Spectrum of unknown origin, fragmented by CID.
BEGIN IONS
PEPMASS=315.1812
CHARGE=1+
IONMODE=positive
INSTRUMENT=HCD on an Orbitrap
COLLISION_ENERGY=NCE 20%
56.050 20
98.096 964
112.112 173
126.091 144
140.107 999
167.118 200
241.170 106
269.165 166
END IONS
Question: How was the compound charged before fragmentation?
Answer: [M+H]+
Question: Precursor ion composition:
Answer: C17H23N4O2+
Question: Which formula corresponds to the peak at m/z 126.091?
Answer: C7H12NO+
Question: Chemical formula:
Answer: C17H22N4O2
Question: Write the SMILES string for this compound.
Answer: CC1CCN(C(=O)Cn2cc(C(O)c3ccccc3)nn2)CC1
